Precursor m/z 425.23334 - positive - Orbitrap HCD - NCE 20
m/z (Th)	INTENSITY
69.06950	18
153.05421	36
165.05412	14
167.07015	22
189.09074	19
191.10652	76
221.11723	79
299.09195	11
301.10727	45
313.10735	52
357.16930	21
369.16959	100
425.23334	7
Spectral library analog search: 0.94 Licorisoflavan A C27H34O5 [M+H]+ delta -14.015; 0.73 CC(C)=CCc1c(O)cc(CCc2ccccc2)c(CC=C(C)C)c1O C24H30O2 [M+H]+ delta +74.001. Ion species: [M+H]+. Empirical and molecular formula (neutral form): C26H32O5. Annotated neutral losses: C4H8 (butene) to 369.16959. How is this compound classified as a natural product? Shikimates and Phenylpropanoids / Isoflavonoids. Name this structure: Licoricidin. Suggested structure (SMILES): COc1c(CC=C(C)C)c(O)cc2c1CC(c1ccc(O)c(CC=C(C)C)c1O)CO2. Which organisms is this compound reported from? Glycyrrhiza uralensis, Glycyrrhiza glabra, Glycyrrhiza aspera.
